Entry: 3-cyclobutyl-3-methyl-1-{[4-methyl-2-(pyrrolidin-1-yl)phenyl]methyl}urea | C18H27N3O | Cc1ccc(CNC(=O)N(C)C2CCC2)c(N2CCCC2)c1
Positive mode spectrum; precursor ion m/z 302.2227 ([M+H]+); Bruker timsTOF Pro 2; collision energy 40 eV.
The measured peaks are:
large (above 30% of base peak)	174.1285
medium (5-30%)	162.1284, 132.0813
small (below 5%)	105.0705, 120.0813, 172.1126, 112.0765
Collision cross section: 176.6
